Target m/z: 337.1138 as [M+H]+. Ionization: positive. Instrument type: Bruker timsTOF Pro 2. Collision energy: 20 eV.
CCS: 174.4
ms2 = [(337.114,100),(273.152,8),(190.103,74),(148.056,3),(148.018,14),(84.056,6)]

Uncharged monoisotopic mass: 336.1056. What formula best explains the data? C15H17FN4O2S. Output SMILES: Cn1cc(S(=O)(=O)N2CC3(CCCC3)c3cccc(F)c32)nn1.
